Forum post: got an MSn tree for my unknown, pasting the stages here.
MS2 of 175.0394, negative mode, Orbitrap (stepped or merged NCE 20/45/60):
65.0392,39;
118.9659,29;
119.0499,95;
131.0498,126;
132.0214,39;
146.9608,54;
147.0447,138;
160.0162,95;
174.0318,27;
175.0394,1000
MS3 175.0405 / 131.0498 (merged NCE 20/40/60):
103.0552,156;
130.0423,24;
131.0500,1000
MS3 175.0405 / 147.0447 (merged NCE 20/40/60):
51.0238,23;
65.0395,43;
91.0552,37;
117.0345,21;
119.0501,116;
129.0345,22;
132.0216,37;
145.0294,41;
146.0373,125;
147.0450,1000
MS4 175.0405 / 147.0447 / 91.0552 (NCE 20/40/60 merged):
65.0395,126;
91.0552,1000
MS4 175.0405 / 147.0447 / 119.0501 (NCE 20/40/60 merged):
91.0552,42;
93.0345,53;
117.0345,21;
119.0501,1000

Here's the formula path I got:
C10H7O3-, minus CO2 gives C9H7O-
C10H7O3-, minus CO gives C9H7O2-, minus C2O2 gives C7H7-
C10H7O3-, minus CO gives C9H7O2-, minus CO gives C8H7O-
{"adduct": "[M-H]-", "formula": "C10H8O3", "class": "Coumarins and derivatives / Hydroxycoumarins", "name": "6-Hydroxy-4-methylcoumarin", "smiles": "Cc1cc(=O)oc2ccc(O)cc12"}
